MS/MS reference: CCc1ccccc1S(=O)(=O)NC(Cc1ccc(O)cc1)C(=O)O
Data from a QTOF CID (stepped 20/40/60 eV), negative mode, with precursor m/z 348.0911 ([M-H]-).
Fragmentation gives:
TALL, over 30%: 169.033, 348.091
MEDIUM, 5 to 30%: 184.044, 119.051, 163.040
SHORT, up to 5%: 63.963
CCS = 180.7
